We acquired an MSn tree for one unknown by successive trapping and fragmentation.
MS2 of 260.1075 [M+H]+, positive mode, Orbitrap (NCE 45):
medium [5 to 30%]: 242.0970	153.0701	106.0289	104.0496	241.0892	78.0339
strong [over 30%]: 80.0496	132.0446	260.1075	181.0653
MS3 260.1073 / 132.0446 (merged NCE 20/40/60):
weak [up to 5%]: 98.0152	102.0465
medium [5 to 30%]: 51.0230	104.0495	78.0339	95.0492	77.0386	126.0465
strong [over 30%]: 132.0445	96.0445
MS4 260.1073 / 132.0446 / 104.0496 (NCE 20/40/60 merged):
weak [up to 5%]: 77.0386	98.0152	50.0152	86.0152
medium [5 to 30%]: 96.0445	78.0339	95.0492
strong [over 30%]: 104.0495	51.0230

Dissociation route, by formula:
C18H14NO+, minus C10H8 gives C8H6NO+, minus CO gives C7H6N+
Which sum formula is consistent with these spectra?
C18H13NO
Compound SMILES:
O=C(C=Cc1ccc2ccccc2c1)c1cccnc1
